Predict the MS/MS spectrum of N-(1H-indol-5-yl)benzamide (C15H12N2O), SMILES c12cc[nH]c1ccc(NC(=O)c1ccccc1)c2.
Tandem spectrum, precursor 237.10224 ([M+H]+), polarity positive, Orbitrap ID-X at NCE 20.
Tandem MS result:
237.10263; 1.00 (C15H13N2O+) | 219.09216; 0.05 (C15H11N2+) | 159.05521; 0.03 (C9H7N2O+) | 134.05988; 0.11 | 131.06020; 0.09 (C8H7N2+) | 105.03324; 0.56 (C7H5O+)
